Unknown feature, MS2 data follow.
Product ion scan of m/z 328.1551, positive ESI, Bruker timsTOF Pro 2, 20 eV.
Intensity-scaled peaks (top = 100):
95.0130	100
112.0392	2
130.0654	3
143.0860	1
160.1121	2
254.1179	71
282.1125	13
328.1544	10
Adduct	[M+H]+
Precursor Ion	C19H22NO4+
Formula	C19H21NO4
Rdbe	10
Groups	ester, amide, benzene ring, furan
Smiles	CCOC(=O)C(Cc1ccccc1)N(C(=O)c1ccoc1)C1CC1
